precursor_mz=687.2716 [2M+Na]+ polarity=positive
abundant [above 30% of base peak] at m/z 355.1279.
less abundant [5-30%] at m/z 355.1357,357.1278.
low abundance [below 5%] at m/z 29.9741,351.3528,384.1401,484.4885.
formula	C17H21ClN4O
instrument	Bruker timsTOF Pro 2
collision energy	40 eV
ccs	270.7
